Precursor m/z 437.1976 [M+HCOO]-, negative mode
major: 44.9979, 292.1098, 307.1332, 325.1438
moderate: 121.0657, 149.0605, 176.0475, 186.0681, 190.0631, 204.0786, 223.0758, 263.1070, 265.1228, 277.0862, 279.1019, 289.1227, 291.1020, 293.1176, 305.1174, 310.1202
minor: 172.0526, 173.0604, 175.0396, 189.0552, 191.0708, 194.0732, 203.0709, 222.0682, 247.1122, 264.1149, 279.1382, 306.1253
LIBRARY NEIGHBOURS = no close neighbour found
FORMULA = C22H29FO5
FRAGMENTS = 325.1438 C20H21O4-; 310.1202 C19H18O4-; 307.1332 C20H19O3-; 293.1176 C19H17O3-; 292.1098 C19H16O3-
CLASS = Hydroxysteroids
SMILES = O=C(CO)C1(O)C(C)CC2C3CCC4=CC(=O)C=CC4(C)C3(F)C(O)CC21C
INSTRUMENT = Orbitrap ID-X
COLLISION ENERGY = NCE 60
